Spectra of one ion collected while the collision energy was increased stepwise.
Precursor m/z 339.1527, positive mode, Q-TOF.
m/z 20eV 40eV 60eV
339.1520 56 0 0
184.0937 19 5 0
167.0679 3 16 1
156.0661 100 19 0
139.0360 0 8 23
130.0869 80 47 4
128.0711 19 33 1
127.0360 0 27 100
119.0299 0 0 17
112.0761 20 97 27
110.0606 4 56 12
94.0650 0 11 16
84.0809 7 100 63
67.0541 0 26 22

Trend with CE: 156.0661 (C7H10NO3+) dominant early, 127.0360 (C7H5F2+) dominant late.
- Note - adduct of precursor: [M+H]+
- Deduce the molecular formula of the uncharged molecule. C17H20F2N2O3
- Candidate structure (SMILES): O=C(O)C1CCN(C(=O)NCC2(c3ccc(F)cc3F)CC2)CC1
